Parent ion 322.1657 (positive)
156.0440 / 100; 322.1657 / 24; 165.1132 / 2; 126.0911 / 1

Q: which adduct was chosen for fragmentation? [M+H]+. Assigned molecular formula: C18H19N5O. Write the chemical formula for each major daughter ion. 156.0440 C10H6NO+. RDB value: 12. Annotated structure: c1cc(C(=O)N2CCC(c3n[nH]c(C)n3)CC2)cc2cccnc12. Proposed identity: 6-[4-(5-METHYL-4H-1,2,4-TRIAZOL-3-YL)PIPERIDINE-1-CARBONYL]QUINOLINE. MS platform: Orbitrap ID-X. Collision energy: NCE 30%.
